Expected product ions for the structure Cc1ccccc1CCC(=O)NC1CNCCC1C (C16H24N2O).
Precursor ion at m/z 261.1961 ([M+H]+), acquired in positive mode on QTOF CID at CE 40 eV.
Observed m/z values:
> 69.070, 8
> 70.066, 3
> 77.039, 3
> 79.055, 3
> 81.070, 2
> 91.055, 6
> 98.097, 100
> 103.055, 3
> 105.070, 58
> 115.123, 3
> 117.070, 5
> 119.086, 35
> 244.170, 7
CCS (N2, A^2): 161.4
